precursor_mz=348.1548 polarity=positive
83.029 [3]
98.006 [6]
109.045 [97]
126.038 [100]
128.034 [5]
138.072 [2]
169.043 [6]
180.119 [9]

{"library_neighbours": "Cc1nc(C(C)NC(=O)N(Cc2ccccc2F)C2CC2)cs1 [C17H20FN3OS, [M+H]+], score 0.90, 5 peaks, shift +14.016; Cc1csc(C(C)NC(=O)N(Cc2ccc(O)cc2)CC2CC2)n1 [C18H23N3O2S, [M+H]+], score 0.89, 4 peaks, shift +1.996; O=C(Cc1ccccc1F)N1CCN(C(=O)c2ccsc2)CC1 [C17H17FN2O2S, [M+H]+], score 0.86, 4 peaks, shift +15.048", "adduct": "[M+H]+", "candidate_formulas": "C18H22FN3OS (+2.2 ppm), C11H26ClN3O7 (+4.6 ppm), C21H21N3S (+5.5 ppm), C20H20F3NO (-6.3 ppm), C9H26ClN7O3S (-9.0 ppm); 62 CHNOPSFCl formulas within 10 ppm", "formula": "C18H22FN3OS", "fragments": "180.119 C11H15FN+; 169.043 C7H9N2OS+; 126.038 C6H8NS+; 109.045 C7H6F+; 98.006 C4H4NS+", "smiles": "CCC(NC(=O)N(Cc1ccccc1F)C1CCC1)c1nccs1", "instrument": "Bruker timsTOF Pro 2", "collision_energy": "40 eV", "ccs": "178.2"}
